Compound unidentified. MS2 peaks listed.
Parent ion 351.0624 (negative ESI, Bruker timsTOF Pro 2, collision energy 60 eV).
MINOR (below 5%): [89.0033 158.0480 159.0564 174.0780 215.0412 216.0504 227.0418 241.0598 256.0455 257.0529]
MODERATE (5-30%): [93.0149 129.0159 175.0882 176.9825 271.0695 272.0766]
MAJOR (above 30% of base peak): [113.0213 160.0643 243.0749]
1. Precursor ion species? [M-H]-
2. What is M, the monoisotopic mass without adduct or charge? 352.0693
3. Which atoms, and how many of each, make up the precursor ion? C16H13F2N2O3S-
4. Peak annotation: 176.9825 C6H3F2O2S-, 175.0882 C10H11N2O-, 160.0643 C9H8N2O-, 159.0564 C9H7N2O-, 113.0213 C6H3F2-, 93.0149 C6H2F-
5. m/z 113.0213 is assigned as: C6H3F2-
6. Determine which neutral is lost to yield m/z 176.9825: C10H10N2O
7. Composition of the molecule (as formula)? C16H14F2N2O3S
8. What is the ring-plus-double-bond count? 10
9. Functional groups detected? lactam, aniline nitrogen, sulfonamide, benzene ring, aryl fluoride
10. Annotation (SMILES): CN1C(=O)CCc2cc(NS(=O)(=O)c3cc(F)cc(F)c3)ccc21
